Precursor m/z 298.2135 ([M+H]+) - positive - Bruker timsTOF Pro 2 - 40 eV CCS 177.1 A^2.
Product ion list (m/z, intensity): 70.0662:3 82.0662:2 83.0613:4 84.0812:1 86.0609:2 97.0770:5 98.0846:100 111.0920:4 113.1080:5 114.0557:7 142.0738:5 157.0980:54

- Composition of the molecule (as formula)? C15H27N3O3
- Suggested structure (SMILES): CC1CC(C)CN(C(=O)CN2CCN(CC(=O)O)CC2)C1
